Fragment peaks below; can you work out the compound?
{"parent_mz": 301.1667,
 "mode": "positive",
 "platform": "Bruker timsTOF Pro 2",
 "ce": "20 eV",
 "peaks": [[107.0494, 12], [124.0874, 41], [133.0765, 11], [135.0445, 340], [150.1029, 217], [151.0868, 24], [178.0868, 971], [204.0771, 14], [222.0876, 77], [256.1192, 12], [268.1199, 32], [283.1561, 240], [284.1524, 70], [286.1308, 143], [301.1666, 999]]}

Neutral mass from [M+H]+: 301.1667 - 1.0073 = 300.1594 Da.
25 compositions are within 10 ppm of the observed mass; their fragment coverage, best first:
C16H20N4O2 +2.7 ppm, 86%
C13H21FN4O3 -1.2 ppm, 84%
C14H25N2O3P -2.9 ppm, 73%
C13H24N4O2S -8.6 ppm, 73%
C9H20N10S +0.4 ppm, 72%
Fragment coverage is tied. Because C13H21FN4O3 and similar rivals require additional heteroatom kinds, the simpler C16H20N4O2 is chosen (+2.7 ppm; RDBE 9).
Explaining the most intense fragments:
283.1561 C16H19N4O+, loss of water (H2O)
178.0868 C10H12NO2+, loss of C6H9N3
150.1029 C8H12N3+, loss of C8H9NO2
135.0445 C8H7O2+, loss of C8H14N4; methylenedioxybenzyl or methoxybenzoyl
124.0874 C6H10N3+, loss of C10H11NO2
Substructure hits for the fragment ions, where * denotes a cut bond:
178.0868 *CCNC(=O)c1cccc(OC)c1
150.1029 *CCNc1nc(C)cnc1C
135.0445 *C(=O)c1cccc(OC)c1
124.0874 *Nc1nc(C)cnc1C
Pretty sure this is COc1cccc(C(=O)NCCNc2nc(C)cnc2C)c1 - formula checks out as C16H20N4O2.
